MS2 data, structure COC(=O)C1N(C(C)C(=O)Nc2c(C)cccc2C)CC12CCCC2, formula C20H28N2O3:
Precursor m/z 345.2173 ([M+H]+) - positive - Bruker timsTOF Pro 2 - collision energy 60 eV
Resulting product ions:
67.0550 : 119 [C5H7+], 77.0394 : 747 [C6H5+], 79.0550 : 273 [C6H7+],
81.0707 : 99 [C6H9+], 91.0550 : 743 [C7H7+], 93.0706 : 999 [C7H9+],
95.0862 : 395 [C7H11+], 103.0550 : 124 [C8H7+], 105.0707 : 101 [C8H9+],
108.0812 : 266 [C7H10N+], 109.1018 : 128 [C8H13+], 110.0971 : 508 [C7H12N+],
120.0811 : 93 [C8H10N+], 121.0655 : 419 [C8H9O+], 133.0890 : 140 [C9H11N+],
134.0966 : 202 [C9H12N+], 136.1125 : 208 [C9H14N+], 148.1126 : 288 [C10H14N+],
196.1338 : 152 [C11H18NO2+]
